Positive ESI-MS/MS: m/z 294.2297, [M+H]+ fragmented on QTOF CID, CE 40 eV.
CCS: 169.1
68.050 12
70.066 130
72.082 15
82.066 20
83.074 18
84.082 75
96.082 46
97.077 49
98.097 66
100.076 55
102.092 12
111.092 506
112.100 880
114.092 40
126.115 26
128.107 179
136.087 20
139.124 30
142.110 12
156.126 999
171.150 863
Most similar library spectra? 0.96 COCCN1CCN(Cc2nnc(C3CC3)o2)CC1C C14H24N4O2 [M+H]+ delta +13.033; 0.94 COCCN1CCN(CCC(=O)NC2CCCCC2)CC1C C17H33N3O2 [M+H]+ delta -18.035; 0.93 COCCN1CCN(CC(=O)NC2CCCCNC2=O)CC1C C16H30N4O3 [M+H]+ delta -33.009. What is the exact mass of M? 293.2216. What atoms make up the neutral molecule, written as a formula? C15H27N5O. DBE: 5. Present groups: methoxy; tertiary amine; piperazine. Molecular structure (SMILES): COCCN1CCN(Cc2nnc3n2CCCC3)CC1C.
